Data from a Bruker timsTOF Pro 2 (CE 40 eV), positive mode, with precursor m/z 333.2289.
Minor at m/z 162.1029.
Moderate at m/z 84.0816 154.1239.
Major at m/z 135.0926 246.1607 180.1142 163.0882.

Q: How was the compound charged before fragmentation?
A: [M+H]+
Q: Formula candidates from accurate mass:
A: C11H28N10S (-0.9 ppm), C18H28N4O2 (+1.2 ppm), C16H33N2O3P (-3.8 ppm), C13H28F4N4O (+5.1 ppm); 15 CHNOPSFCl formulas within 10 ppm
Q: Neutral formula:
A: C18H28N4O2
Q: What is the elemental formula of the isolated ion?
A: C18H29N4O2+
Q: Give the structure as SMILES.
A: O=C(Cc1cnn2c1CCCC2)NC1CCCC1N1CCC(O)C1
